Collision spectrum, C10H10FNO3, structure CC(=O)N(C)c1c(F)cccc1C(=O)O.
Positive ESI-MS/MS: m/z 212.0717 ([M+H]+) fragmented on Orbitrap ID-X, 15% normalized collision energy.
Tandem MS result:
152.050:68[C8H7FNO+] 170.061:100[C8H9FNO2+] 194.061:12[C10H9FNO2+] 212.072:7[C10H11FNO3+]
